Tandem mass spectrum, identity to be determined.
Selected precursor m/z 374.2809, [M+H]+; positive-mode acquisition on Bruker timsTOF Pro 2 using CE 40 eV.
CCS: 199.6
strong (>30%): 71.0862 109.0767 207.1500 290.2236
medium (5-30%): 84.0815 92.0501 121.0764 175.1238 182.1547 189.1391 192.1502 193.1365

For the [M+H]+ case the neutral comes to 374.2809 - 1.0073 = 373.2736 Da.
Elemental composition C22H35N3O2 (+1.9 ppm, RDBE 7), picked from 15 formulas within 10 ppm.
Peak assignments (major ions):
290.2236 C17H28N3O+, loss of C5H8O
207.1500 C12H19N2O+, loss of C10H17NO
192.1502 C11H18N3+, loss of C11H18O2
109.0767 C6H9N2+, loss of C16H27NO2
71.0862 C5H11+, loss of C17H25N3O2
Cleaved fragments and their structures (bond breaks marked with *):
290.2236 *N(Cc1ccccn1)C1CCN(C(=O)C(C)(C)CC)CC1
192.1502 *N1CCC(N(*)Cc2ccccn2)CC1
109.0767 *N(*)Cc1ccccn1
71.0862 *C(C)(C)CC
Name: N-[1-(2,2-dimethylbutanoyl)piperidin-4-yl]-2-methyl-N-[(pyridin-2-yl)methyl]butanamide; Formula: C22H35N3O2; SMILES: CCC(C)C(=O)N(Cc1ccccn1)C1CCN(C(=O)C(C)(C)CC)CC1
No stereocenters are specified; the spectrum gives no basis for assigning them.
